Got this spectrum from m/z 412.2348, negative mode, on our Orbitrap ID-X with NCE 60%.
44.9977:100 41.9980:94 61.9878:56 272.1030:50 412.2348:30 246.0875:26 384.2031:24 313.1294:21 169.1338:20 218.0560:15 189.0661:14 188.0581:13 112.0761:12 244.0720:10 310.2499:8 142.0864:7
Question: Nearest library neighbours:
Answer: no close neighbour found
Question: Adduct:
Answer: [M-H]-
Question: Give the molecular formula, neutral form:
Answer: C22H31N5O3
Question: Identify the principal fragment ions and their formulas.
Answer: 384.2031 C20H26N5O3-; 313.1294 C16H17N4O3-; 272.1030 C14H14N3O3-; 246.0875 C12H12N3O3-; 41.9980 CNO-
Question: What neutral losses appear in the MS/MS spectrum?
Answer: C2H4 (ethylene) to 384.2031
Question: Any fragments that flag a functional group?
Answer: 41.9980 = cyanate
Question: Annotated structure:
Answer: CCn1c(=O)[nH]c2cc(C(=O)N(C)C3CCN(C4CCN(C)CC4)C3)ccc2c1=O
